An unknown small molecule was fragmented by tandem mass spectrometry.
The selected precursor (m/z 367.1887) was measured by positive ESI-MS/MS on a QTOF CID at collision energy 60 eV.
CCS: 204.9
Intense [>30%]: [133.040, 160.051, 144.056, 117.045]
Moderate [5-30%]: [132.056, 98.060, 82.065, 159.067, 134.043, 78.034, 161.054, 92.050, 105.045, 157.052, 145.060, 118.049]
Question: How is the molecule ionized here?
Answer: [M+H]+
Question: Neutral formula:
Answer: C19H22N6O2
Question: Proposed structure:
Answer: O=C(N1CCCC1)N1CCC(c2nc(-c3ccn4cncc4c3)no2)CC1
